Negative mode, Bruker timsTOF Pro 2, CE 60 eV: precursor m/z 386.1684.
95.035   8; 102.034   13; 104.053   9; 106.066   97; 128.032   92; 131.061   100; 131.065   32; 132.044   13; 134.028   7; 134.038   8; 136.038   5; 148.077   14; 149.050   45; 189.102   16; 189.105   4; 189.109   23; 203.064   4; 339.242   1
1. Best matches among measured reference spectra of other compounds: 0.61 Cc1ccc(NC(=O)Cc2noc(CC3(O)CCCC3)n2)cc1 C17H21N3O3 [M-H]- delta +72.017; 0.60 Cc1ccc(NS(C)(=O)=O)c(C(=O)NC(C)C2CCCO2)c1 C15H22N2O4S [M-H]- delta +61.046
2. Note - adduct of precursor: [M-H]-
3. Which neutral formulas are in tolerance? C21H23F2N3O2 (-0.4 ppm), C14H28F2N3O5P (+5.7 ppm), C16H21F4N7 (-9.8 ppm), C11H27FN7O5P (-10.0 ppm), C16H23F2N5O4 (+10.0 ppm); 78 CHNOPSFCl formulas within 10 ppm
4. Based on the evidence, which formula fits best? C21H23F2N3O2
5. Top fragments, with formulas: 189.102 C11H13N2O-, 149.050 C8H6FN2-, 148.077 C9H10NO-, 132.044 C8H6NO-, 131.061 C8H7N2-, 128.032 C6H4F2N-, 106.066 C7H8N-, 102.034 C7H4N-
6. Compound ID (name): N-[1-(2,6-difluorophenyl)pyrrolidin-3-yl]-2-(N-methylpropanamido)benzamide
7. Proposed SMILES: CCC(=O)N(C)c1ccccc1C(=O)NC1CCN(c2c(F)cccc2F)C1
